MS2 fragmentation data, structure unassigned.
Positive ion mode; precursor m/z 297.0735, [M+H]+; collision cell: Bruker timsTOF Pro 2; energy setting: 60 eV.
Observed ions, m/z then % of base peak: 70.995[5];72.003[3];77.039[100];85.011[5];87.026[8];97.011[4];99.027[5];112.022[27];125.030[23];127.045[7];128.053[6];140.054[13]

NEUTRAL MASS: 296.0653
PRECURSOR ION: C13H17N2O2S2+
FRAGMENTS: 140.054 C7H10NS+, 127.045 C6H9NS+, 125.030 C6H7NS+, 112.022 C5H6NS+, 77.039 C6H5+
DIAGNOSTIC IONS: 77.039 = phenyl
FORMULA: C13H16N2O2S2
RDBE: 7
GROUPS: sulfonamide; benzene ring; thiazole
SMILES: CCc1cnc(CCNS(=O)(=O)c2ccccc2)s1
